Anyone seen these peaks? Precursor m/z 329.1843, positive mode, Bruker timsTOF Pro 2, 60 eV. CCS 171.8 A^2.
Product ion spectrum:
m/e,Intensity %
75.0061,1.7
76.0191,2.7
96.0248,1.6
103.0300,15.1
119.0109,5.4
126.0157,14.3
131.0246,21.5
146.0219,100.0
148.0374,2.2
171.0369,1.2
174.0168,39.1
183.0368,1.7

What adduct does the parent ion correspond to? [M+H]+
What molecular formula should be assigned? C17H23F3N2O
Structure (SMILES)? CCC1(CC)CCCN(C(=O)c2cnccc2C(F)(F)F)CC1
